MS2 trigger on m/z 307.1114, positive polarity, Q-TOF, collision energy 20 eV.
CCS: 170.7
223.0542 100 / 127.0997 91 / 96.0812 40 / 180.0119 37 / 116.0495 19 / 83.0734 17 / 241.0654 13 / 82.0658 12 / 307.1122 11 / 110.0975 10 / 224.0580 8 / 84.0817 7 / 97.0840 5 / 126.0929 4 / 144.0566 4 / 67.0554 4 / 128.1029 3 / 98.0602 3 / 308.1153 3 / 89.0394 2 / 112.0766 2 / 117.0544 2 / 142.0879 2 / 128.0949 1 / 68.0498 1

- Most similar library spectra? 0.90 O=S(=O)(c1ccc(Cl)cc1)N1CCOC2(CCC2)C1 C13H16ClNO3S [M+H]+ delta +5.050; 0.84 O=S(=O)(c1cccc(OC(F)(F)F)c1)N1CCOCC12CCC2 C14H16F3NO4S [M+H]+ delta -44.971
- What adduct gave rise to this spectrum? [M+H]+
- Chemical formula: C15H18N2O3S
- Annotated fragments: 223.0542 C10H11N2O2S+, 127.0997 C7H13NO+, 96.0812 C6H10N+
- Best-matching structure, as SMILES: N1(S(=O)(=O)c2ccc(C#N)c(C)c2)CCOCC2(CC2)C1
